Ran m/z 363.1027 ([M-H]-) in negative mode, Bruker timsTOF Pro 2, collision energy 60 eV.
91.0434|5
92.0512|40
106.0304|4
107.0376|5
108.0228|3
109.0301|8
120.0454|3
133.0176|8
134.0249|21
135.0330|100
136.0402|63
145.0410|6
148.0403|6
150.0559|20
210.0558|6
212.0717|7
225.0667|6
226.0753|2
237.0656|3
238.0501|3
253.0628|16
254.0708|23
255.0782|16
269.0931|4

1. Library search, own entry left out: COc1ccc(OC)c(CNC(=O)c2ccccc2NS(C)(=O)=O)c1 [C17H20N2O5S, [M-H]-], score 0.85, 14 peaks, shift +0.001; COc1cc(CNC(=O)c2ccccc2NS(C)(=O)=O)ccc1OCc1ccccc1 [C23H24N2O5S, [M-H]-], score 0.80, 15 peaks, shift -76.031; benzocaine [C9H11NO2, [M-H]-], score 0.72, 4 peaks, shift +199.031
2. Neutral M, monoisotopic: 364.1093
3. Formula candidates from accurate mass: C17H20N2O5S (+1.9 ppm), C15H25O6PS (-2.7 ppm), C10H14F6N6O2 (+4.8 ppm), C10H12F4N10O (-8.8 ppm); 124 CHNOPSFCl formulas within 10 ppm
4. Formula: C17H20N2O5S
5. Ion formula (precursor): C17H19N2O5S-
6. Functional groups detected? amide; methoxy; aniline nitrogen; sulfonamide; benzene ring
7. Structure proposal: COc1ccc(CNC(=O)c2ccccc2NS(C)(=O)=O)cc1OC
